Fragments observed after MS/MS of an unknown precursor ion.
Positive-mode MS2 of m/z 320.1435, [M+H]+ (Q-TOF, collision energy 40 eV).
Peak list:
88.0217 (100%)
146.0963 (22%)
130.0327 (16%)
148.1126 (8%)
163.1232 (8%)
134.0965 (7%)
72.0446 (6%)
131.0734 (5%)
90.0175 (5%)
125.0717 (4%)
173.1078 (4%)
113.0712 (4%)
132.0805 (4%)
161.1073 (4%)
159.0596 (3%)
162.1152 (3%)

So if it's [M+H]+, the molecule itself is 320.1435 - 1.0073 = 319.1362 Da.
Q: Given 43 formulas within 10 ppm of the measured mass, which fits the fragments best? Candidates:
C13H22FN3O3S -1.2 ppm, 96%
C16H21N3O2S +2.4 ppm, 98%
C14H26NO3PS -2.8 ppm, 83%
C9H18FN9OS +7.3 ppm, 98%
Coverage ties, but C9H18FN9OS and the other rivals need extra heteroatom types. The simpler C16H21N3O2S is right (+2.4 ppm; RDBE 8).
Explained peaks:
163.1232 C10H15N2+, loss of C6H7NO2S
148.1126 C10H14N+, loss of C6H8N2O2S
146.0963 C10H12N+, loss of C6H10N2O2S
130.0327 C5H8NOS+, loss of C11H14N2O
88.0217 C3H6NS+, loss of C13H16N2O2
Fragments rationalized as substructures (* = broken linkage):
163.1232 *N1CCN(C)c2ccccc2C1
148.1126 *CCN(C)c1ccccc1C*
146.0963 *CCN(C)c1ccccc1C*
130.0327 *C1CSCN1C(C)=O
Compound: CC(=O)N1CSCC1C(=O)N1CCN(C)c2ccccc2C1; Formula: C16H21N3O2S
